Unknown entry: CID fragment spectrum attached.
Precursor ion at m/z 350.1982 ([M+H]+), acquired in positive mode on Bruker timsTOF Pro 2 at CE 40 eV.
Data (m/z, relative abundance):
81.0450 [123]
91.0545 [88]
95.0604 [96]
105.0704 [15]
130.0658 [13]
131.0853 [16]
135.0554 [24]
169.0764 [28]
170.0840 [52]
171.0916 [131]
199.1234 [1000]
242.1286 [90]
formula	C20H23N5O
smiles	n1ccn(CCCc2ccccc2)c1CNC(=O)NCc1cccnc1
